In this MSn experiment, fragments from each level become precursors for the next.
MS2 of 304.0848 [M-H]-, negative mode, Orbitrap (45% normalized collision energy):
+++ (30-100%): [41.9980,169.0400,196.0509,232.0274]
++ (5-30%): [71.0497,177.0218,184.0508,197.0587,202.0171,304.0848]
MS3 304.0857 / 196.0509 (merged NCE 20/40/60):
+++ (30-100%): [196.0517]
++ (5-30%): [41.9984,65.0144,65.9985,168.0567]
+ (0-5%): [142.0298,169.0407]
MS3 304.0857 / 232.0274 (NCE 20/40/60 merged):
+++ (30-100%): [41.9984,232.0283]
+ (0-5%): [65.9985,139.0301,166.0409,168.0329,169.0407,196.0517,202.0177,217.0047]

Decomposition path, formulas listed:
C15H15ClN3O2-, minus C4H9ClO gives C11H6N3O-
C15H15ClN3O2-, minus C4H8O gives C11H7ClN3O-
Which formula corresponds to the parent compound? C15H16ClN3O2. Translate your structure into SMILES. CCC1(O)CN(C(=O)c2cn[nH]c2-c2ccccc2Cl)C1.
